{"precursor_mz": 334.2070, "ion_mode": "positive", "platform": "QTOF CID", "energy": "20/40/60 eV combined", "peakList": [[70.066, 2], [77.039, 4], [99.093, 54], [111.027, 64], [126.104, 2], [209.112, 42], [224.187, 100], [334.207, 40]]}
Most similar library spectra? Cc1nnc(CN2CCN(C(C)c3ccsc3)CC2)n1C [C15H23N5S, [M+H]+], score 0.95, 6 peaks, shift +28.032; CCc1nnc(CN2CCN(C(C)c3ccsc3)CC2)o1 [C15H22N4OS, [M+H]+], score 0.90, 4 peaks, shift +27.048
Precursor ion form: [M+H]+
Exact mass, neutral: 333.1987
Formula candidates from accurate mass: C17H27N5S (+3.0 ppm), C14H25F2N5O2 (+6.3 ppm), C14H23N9O (-8.5 ppm), C9H26ClF2N9 (+8.8 ppm), C16H26F3N3O (-9.2 ppm); 18 CHNOPSFCl formulas within 10 ppm
Neutral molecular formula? C17H27N5S
Write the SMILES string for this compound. C(CC)n1c(C)nnc1CN1CCN(C(C)c2ccsc2)CC1
